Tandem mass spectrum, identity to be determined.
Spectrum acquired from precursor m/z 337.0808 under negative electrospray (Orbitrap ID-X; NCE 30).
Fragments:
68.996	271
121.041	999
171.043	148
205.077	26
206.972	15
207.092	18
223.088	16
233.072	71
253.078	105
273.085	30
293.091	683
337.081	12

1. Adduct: [M-H]-
2. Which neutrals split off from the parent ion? CO2 (carbon dioxide) to 293.091
3. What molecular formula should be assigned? C16H13F3N2O3
4. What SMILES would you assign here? O=C(O)c1ccc(C(=O)NC(CC(F)(F)F)c2ccccc2)nc1
